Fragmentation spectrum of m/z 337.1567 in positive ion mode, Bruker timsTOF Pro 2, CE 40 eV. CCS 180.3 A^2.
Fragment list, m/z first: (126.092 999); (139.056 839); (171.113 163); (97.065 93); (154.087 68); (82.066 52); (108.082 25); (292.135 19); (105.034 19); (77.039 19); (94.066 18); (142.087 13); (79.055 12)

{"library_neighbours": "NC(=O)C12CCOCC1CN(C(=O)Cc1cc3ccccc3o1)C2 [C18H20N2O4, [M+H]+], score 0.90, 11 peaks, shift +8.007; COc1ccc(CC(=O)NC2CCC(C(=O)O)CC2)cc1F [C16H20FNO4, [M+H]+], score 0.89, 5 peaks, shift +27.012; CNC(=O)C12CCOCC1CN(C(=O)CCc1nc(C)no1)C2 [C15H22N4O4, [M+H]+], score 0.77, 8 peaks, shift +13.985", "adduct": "[M+H]+", "neutral_mass": "336.1485", "formula": "C17H21FN2O4", "fragments": "171.113 C8H15N2O2+; 139.056 C8H8FO+; 126.092 C7H12NO+", "rdbe": "8", "smiles": "COc1ccc(CC(=O)N2CC3COCCC3(C(N)=O)C2)cc1F"}
